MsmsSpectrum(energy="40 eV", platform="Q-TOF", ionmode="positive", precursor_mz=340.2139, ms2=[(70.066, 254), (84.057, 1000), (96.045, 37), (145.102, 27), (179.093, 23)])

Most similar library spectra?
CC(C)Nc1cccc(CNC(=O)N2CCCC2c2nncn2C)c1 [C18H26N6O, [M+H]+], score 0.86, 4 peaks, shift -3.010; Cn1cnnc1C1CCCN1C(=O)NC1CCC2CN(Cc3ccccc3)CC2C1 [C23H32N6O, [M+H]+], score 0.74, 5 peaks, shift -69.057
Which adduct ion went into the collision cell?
[M+H]+
Neutral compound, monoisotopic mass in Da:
339.2059
Chemical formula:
C19H25N5O
Write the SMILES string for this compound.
Cn1cnnc1C1CCCN1C(=O)NCCC1Cc2ccccc2C1
